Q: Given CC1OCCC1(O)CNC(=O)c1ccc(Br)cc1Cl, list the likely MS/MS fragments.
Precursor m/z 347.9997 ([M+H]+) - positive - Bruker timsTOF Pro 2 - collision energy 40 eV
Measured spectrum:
97.0659|0.96 = C6H9O+; 174.9400|0.03; 216.9056|1.00 = C7H3BrClO+; 216.9137|0.41
CCS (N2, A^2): 244.7
